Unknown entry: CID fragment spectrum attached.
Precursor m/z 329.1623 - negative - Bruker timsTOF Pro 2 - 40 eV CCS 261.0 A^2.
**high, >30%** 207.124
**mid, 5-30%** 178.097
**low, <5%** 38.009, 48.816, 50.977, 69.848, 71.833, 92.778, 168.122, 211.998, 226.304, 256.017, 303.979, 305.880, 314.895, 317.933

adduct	[M-H]-
formula	C17H22N4O3
smiles	Cc1cc(C(=O)N2CCC(c3cc(O)nc(N(C)C)n3)C2)c(C)o1
